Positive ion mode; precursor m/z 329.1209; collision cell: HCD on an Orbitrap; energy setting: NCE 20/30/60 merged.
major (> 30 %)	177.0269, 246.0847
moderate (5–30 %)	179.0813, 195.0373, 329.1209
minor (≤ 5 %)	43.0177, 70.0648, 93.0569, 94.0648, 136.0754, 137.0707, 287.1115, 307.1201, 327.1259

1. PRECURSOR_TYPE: [M+H]+
2. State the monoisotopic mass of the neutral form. 328.1147
3. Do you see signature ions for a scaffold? 70.0648 = pyrrolinium (proline/pyrrolidine immonium)
4. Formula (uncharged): C14H15F3N4O2
5. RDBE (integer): 8
6. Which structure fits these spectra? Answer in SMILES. Cc1cc(C2CCCN2C(=O)c2cc(C(F)(F)F)nn2C)no1
7. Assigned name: 5-METHYL-3-{1-[1-METHYL-3-(TRIFLUOROMETHYL)-1H-PYRAZOLE-5-CARBONYL]PYRROLIDIN-2-YL}-1,2-OXAZOLE
